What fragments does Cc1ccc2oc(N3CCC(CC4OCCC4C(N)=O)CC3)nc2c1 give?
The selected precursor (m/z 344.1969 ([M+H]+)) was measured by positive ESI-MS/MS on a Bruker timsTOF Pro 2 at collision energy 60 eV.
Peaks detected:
77.039 = 9
79.054 = 10
91.055 = 14
107.050 = 9
148.065 = 9
149.072 = 8
161.072 = 100
213.103 = 8
